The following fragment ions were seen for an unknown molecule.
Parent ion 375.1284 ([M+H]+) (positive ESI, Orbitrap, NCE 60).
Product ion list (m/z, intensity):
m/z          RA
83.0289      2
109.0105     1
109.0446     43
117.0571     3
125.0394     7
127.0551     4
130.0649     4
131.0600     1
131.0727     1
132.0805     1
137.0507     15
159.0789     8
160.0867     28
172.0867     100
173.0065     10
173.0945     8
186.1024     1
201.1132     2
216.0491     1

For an [M+H]+ ion, the uncharged species has mass 375.1284 - 1.0073 = 374.1211 Da.
We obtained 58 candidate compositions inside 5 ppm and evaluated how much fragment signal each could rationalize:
C18H19FN4O2S -0.4 ppm, 100%
C16H13F3N8 -1.1 ppm, 95%
C15H17F3N4O4 +2.5 ppm, 99%
Checked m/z 109.0105 again - fits C6H5S+ under C18H19FN4O2S, nothing fits under C15H17F3N4O4.
Taking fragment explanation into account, C18H19FN4O2S ranks highest (-0.4 ppm; RDBE 11).
So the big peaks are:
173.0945 C10H11N3+, loss of C8H9FNO2S
173.0065 C7H6FO2S+, loss of C11H14N4
172.0867 C10H10N3+, loss of C8H10FNO2S
160.0867 C9H10N3+, loss of C9H10FNO2S
159.0789 C9H9N3+, loss of C9H11FNO2S
109.0446 C7H6F+, loss of C11H14N4O2S; fluorobenzyl
Cleavage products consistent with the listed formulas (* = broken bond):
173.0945 *Cn1nc(-c2cccnc2)cc1C
173.0065 *S(=O)(=O)c1ccc(F)cc1C
172.0867 *Cn1nc(-c2cccnc2)cc1C
160.0867 *n1nc(-c2cccnc2)cc1C
In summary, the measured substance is Cc1cc(F)ccc1S(=O)(=O)NCCn1nc(-c2cccnc2)cc1C, of composition C18H19FN4O2S.
